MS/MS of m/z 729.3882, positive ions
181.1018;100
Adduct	[2M+H]+
Neutral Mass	364.1899
Formula	C21H24N4O2
Fragments	181.1018 C14H13+
Smiles	C1CN(C(=O)NCc2ccc(-c3cccc(C)c3)cc2)CC2CNC(=O)N12
Instrument	Bruker timsTOF Pro 2
Collision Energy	60 eV
Ccs	255.0
